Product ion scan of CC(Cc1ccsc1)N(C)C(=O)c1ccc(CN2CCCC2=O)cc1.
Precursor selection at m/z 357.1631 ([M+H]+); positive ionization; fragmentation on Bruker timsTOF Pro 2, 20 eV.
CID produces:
{97.0108, 3%} {125.0423, 17%} {202.0867, 100%} {233.1288, 59%} {259.1446, 8%} {357.1634, 27%}
CCS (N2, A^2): 184.5
